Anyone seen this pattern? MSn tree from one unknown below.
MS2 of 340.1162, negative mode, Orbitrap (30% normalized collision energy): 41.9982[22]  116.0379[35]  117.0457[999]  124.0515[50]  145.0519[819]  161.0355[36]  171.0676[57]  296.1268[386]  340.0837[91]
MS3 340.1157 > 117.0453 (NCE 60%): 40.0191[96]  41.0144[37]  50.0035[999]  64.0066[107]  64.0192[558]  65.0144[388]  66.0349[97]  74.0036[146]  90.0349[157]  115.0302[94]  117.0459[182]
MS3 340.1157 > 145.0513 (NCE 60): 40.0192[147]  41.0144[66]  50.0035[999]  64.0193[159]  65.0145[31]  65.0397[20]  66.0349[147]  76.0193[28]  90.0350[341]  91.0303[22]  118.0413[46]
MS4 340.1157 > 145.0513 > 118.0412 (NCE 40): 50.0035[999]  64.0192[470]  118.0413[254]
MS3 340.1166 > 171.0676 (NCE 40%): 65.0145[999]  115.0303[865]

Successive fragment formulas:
C15H14N7O3- -(C8H9N3O3)-> C7H5N4- -(CHN)-> C6H4N3-
C15H14N7O3- -(C6H7N3O3)-> C9H7N4-
1. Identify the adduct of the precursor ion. [M-H]-
2. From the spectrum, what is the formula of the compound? C15H15N7O3
3. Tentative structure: Cn1cc(C(=O)NCCn2cc(-c3ccc(C(=O)O)cn3)nn2)cn1
